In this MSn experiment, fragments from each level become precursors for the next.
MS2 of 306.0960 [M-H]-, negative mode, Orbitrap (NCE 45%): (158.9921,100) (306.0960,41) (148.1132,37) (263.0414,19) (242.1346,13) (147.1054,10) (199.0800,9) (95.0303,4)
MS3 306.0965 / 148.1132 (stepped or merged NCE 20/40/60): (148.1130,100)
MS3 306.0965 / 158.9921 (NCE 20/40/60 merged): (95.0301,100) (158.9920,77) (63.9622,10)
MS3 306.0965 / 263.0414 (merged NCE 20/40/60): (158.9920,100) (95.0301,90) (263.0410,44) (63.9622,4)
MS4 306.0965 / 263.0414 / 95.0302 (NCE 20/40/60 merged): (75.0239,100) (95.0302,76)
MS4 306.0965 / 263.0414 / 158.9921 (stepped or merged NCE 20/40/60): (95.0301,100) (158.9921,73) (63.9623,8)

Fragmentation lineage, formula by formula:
C16H17FNO2S-, minus C6H3FO2S gives C10H14N-
C16H17FNO2S-, minus C10H13N gives C6H4FO2S-
Suggest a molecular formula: C16H18FNO2S. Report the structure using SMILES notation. CCCCc1ccc(NS(=O)(=O)c2ccc(F)cc2)cc1.
